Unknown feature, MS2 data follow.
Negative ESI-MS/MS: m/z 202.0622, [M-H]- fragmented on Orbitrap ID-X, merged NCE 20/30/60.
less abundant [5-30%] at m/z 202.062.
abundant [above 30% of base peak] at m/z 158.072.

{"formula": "C10H9N3O2", "smiles": "CNc1ncnc2cc(C(=O)O)ccc12"}
